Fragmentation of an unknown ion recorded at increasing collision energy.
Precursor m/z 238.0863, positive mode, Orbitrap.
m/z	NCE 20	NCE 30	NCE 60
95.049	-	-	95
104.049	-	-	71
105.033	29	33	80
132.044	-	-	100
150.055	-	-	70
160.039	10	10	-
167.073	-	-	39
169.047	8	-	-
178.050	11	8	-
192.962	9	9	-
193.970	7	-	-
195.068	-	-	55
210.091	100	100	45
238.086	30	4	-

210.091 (C14H12NO+) rules the low-energy spectrum, and 132.044 (C8H6NO+) rules the high-energy one.
- Ion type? [M+H-H2O]+
- Molecular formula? C15H13NO3
- Chemical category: Benzophenones
- Deduced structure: Nc1c(CC(=O)O)cccc1C(=O)c1ccccc1
- Can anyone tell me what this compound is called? Amfenac
